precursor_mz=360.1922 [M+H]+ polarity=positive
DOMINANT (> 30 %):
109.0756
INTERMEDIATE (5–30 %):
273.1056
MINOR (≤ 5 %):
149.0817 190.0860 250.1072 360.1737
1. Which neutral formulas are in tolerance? C19H25N3O4 (+1.2 ppm), C15H32F2NO2PS (-2.8 ppm), C14H26ClN7O2 (+3.5 ppm), C13H26N7O3P (+4.0 ppm), C17H30FN3S2 (-4.4 ppm); 25 CHNOPSFCl formulas within 5 ppm
2. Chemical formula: C19H25N3O4
3. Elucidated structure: COc1cc2c(cc1OC)C(CC(=O)O)N(Cc1cn(C)nc1C)CC2
4. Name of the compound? 2-{2-[(1,3-dimethyl-1H-pyrazol-4-yl)methyl]-6,7-dimethoxy-1,2,3,4-tetrahydroisoquinolin-1-yl}acetic acid
5. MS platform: Orbitrap ID-X
6. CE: NCE 20%
